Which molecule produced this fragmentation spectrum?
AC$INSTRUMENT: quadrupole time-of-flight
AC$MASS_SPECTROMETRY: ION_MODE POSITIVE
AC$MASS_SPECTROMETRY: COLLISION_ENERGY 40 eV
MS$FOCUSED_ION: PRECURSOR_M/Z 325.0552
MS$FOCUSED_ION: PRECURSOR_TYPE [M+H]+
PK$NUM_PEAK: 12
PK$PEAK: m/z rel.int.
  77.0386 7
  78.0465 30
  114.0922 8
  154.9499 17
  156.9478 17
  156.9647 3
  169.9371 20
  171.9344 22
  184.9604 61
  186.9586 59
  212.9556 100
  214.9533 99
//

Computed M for [M+H]+: 325.0552 - 1.0073 = 324.0479
The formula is C14H17BrN2O2 (+1.8 ppm, RDBE 7).
Working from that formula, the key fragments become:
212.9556 C8H6BrO2+, loss of C6H12N2
184.9604 C7H6BrO+, loss of C7H12N2O
169.9371 C6H3BrO+, loss of C8H15N2O
154.9499 C6H4Br+, loss of C8H14N2O2
114.0922 C6H12NO+, loss of C8H6BrNO
78.0465 C6H6+, loss of C8H12BrN2O2
77.0386 C6H5+, loss of C8H13BrN2O2; phenyl
Product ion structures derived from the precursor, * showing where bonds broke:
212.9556 *C(=O)c1cc(OC)ccc1Br
184.9604 *c1cc(OC)ccc1Br
169.9371 *Oc1ccc(Br)c(*)c1
154.9499 *c1ccc(Br)c(*)c1
The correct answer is 2-bromo-N-(3-cyano-2,2-dimethylpropyl)-5-methoxybenzamide, C14H17BrN2O2, SMILES COc1ccc(Br)c(C(=O)NCC(C)(C)CC#N)c1.
